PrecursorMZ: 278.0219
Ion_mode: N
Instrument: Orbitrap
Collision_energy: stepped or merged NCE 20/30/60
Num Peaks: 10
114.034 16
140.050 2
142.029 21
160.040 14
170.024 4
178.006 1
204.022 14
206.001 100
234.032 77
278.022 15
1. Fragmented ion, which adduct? [M-H]-
2. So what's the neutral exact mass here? 279.0298
3. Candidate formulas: C11H12ClF2NOS (-1.6 ppm), C13H10ClNO4 (-2.4 ppm), C12H7F2N3OS (+5.0 ppm); 20 CHNOPSFCl formulas within 5 ppm
4. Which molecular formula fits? C13H10ClNO4
5. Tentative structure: O=C(O)c1c[nH]cc1-c1cc(Cl)c2c(c1)OCCO2
6. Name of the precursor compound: 4-(8-chloro-2,3-dihydro-1,4-benzodioxin-6-yl)-1H-pyrrole-3-carboxylic acid
